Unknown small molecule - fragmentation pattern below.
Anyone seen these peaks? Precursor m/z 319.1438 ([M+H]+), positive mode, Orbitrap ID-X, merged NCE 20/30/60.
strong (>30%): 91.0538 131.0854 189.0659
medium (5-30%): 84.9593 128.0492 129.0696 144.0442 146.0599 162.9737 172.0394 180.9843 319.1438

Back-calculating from [M+H]+, 319.1438 - 1.0073 yields a neutral mass of 318.1365 Da.
22 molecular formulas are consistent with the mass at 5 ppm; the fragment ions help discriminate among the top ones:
C20H18N2O2 -1.0 ppm, 92%
C11H20FN6O2P -1.3 ppm, 87%
C13H18N8S -3.1 ppm, 87%
C15H21F3N2S -3.9 ppm, 83%
C17H19FN2O3 -4.5 ppm, 92%
Equal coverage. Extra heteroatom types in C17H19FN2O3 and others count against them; C20H18N2O2 stands (-1.0 ppm, RDBE 13).
Subformula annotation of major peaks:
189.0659 C10H9N2O2+, loss of C10H10
172.0394 C10H6NO2+, loss of C10H13N
146.0599 C9H8NO+, loss of C11H11NO
144.0442 C9H6NO+, loss of C11H13NO
131.0854 C10H11+, loss of C10H8N2O2
129.0696 C10H9+, loss of C10H10N2O2
128.0492 C9H6N+, loss of C11H13NO2
91.0538 C7H7+, loss of C13H12N2O2; benzyl/tropylium
Putative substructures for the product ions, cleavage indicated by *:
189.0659 *NC(=O)c1c[nH]c(=O)c2ccccc12
172.0394 *C(=O)c1c[nH]c(=O)c2ccccc12
146.0599 *c1c[nH]c(=O)c2ccccc12
144.0442 *c1c[nH]c(=O)c2ccccc12
The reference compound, c1ccc2c(C(=O)NC3c4ccccc4CC3C)c[nH]c(=O)c2c1, has the formula C20H18N2O2.
Isomers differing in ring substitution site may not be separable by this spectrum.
